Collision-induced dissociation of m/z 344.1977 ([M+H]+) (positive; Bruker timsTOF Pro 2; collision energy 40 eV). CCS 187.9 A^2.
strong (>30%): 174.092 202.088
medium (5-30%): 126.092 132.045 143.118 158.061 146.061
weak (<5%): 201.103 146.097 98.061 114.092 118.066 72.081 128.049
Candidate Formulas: C17H30NO4P (-2.4 ppm), C19H25N3O3 (+2.4 ppm), C14H31F2N3S2 (-6.8 ppm), C19H28ClF2N (+7.5 ppm); 39 CHNOPSFCl formulas within 10 ppm
Formula: C19H25N3O3
Fragments: 202.088 C12H12NO2+; 201.103 C12H13N2O+; 174.092 C11H12NO+; 158.061 C10H8NO+; 146.061 C9H8NO+; 143.118 C7H15N2O+; 132.045 C8H6NO+; 126.092 C7H12NO+
Rdbe: 9
Smiles: C1CCCN1C(=O)CCNC(=O)CCC1Cc2ccccc2NC1=O
